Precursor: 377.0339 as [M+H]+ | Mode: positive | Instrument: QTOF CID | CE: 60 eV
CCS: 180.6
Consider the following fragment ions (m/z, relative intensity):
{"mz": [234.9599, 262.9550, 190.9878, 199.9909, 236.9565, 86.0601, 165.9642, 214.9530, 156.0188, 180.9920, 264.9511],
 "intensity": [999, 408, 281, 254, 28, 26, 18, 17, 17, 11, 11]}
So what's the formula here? C15H12ClF3N2O2S
What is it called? 1-[3-chloro-6-(trifluoromethyl)-1-benzothiophene-2-carbonyl]-N-methylazetidine-3-carboxamide
Structure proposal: Clc1c(C(=O)N2CC(C(=O)NC)C2)sc2cc(C(F)(F)F)ccc12
